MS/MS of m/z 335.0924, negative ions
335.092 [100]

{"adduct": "[M-H]-", "neutral_mass": "336.0998", "formula": "C20H16O5", "instrument": "Orbitrap ID-X", "collision_energy": "NCE 20"}
